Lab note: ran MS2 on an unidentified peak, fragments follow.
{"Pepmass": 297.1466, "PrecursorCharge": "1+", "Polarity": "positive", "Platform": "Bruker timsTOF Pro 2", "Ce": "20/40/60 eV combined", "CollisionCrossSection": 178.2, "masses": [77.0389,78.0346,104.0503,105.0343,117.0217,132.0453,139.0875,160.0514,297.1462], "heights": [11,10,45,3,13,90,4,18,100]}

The [M+H]+ assignment implies a neutral mass of 297.1466 - 1.0073 = 296.1393 Da.
For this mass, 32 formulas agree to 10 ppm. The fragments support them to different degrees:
C12H17FN6O2 -1.3 ppm, 100%
C15H16N6O +2.6 ppm, 100%
C13H21N4O2P -3.0 ppm, 100%
C14H20N2O5 +7.1 ppm, 100%
Both C15H16N6O and C14H20N2O5 account for the product ions equally. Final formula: C15H16N6O (+2.6 ppm, RDBE 11).
Which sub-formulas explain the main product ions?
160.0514 C8H6N3O+, loss of C7H11N3
104.0503 C7H6N+, loss of C8H11N5O
78.0346 C5H4N+, loss of C10H13N5O
77.0389 C6H5+, loss of C9H12N6O; phenyl
Annotation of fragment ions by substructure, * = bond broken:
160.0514 *C(=O)c1ccc2c(c1)nnn2C
Verdict: Cn1nc(C2CC2)cc1NC(=O)c1ccc2c(c1)nnn2C (formula C15H16N6O).
